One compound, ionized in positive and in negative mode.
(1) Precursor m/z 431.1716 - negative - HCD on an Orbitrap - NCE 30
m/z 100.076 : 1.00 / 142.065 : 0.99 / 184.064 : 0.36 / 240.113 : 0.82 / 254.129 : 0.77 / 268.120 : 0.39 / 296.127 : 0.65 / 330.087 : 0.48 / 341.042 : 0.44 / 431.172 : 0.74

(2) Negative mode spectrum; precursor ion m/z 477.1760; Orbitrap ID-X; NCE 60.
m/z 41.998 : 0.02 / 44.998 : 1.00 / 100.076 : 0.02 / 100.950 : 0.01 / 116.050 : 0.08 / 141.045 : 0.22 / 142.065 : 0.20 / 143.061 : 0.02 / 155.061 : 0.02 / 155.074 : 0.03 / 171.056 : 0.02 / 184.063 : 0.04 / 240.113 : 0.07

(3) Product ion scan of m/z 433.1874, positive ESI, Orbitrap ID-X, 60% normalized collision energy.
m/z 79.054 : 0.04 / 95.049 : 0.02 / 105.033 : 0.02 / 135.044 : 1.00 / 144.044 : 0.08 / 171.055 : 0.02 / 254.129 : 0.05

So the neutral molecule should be 432.1789 from 431.1716 as [M-H]-, 432.1778 from 477.1760 as [M+HCOO]-, 432.1801 from 433.1874 as [M+H]+.
Question: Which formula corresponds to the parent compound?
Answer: C24H24N4O4
Question: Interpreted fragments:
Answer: from the [M-H]- precursor, 341.042 C19H7N3O4-, 330.087 C19H12N3O3-, 254.129 C15H16N3O-, 240.113 C14H14N3O-, 142.065 C10H8N-
Question: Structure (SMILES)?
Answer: CC(C)Cc1nnc(-c2cc3ccccc3n2CC(=O)NCc2ccc3c(c2)OCO3)o1
